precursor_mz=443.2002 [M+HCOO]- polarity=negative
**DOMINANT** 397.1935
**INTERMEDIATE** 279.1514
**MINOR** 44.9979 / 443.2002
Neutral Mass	398.2006
Formula	C23H27FN2O3
Fragments	397.1935 C23H26FN2O3-; 279.1514 C15H20FN2O2-
Rdbe	11
Smiles	CC(O)(CNC(=O)C1CCCN(C(=O)Cc2ccccc2)C1)c1ccc(F)cc1
Instrument	Orbitrap ID-X
Collision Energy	NCE 15
